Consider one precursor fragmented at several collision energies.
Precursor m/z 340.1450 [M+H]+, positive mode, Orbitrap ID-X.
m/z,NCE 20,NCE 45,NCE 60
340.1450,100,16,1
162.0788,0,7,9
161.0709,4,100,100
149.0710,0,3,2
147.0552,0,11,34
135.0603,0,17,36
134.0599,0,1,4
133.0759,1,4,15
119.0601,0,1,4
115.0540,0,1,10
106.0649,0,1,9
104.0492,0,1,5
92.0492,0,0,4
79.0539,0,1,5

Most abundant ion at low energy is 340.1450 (C19H19FN3O2+); at high energy it is 161.0709 (C9H9N2O+).
What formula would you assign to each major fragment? 161.0709 C9H9N2O+; 147.0552 C8H7N2O+; 135.0603 C9H8F+; 133.0759 C8H9N2+
Which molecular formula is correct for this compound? C19H18FN3O2
In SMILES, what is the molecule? c1(-c2ccnn2C)ccc(CNC(=O)C2(c3ccc(F)cc3)CC2)o1
